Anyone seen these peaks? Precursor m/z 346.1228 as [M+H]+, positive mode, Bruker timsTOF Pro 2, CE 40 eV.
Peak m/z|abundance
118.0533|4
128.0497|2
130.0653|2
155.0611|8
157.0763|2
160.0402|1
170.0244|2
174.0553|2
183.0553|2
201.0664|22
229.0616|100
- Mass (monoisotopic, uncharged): 345.1147
- Annotated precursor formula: C17H20N3O3S+
- What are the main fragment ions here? 229.0616 C12H9N2O3+; 201.0664 C11H9N2O2+; 155.0611 C10H7N2+
- Identify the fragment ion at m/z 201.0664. C11H9N2O2+
- What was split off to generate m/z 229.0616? C5H11NS
- Determine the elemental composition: C17H19N3O3S
- From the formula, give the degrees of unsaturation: 10
- Present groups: carboxylic acid; amide; thioether; benzene ring; pyrazole
- Elucidated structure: c1(C(=O)N2CCSC(C)C2)ccc(-n2ncc(C(=O)O)c2C)cc1
